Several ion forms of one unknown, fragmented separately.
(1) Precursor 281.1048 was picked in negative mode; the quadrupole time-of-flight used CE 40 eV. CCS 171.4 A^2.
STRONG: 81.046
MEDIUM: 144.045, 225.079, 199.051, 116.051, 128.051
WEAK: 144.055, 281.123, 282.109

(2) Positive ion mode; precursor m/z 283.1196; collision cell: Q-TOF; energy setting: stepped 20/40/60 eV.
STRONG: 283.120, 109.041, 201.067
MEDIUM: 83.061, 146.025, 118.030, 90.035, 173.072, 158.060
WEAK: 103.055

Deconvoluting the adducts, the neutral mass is 282.1121 from 281.1048 as [M-H]-; 282.1123 from 283.1196 as [M+H]+.
Chemical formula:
C15H14N4O2
Which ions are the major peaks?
from the [M-H]- precursor, 225.079 C12H9N4O-, 199.051 C11H7N2O2-, 144.045 C9H6NO-, 116.051 C8H6N-, 81.046 C4H5N2-
Which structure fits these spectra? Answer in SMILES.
c1(C)cnc(-c2cccc(NC(=O)c3ccnn3C)c2)o1
